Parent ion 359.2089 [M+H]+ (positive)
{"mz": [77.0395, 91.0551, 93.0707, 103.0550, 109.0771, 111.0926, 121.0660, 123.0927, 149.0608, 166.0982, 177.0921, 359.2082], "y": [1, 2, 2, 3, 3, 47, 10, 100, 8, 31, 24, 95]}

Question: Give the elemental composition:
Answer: C19H26N4O3
Question: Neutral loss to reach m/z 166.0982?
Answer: C11H15NO2
Question: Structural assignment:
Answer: CCOc1ccc2c(c1)C(NC(=O)NCc1c(C)nn(C)c1C)CCO2
Question: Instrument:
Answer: Bruker timsTOF Pro 2
Question: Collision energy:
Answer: stepped 20/40/60 eV
Question: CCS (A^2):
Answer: 176.9
